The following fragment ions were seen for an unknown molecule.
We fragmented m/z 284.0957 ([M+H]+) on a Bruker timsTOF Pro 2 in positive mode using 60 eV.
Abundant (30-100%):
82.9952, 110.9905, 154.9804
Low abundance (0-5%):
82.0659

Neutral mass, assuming [M+H]+: 284.0957 - 1.0073 = 283.0884 Da.
Of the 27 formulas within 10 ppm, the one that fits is C13H17NO4S (+2.1 ppm, RDBE 6).
MS2 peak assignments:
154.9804 C6H3O3S+, loss of C7H15NO
110.9905 C5H3OS+, loss of C8H15NO3
82.9952 C4H3S+, loss of C9H15NO4
Which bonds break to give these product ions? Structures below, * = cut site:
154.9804 *C(=O)c1ccc(C(=O)O)s1
82.9952 *c1ccc(*)s1
Best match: 5-[3-(ethoxymethyl)pyrrolidine-1-carbonyl]thiophene-2-carboxylic acid (C13H17NO4S), SMILES C1CN(C(=O)c2ccc(C(=O)O)s2)CC1COCC
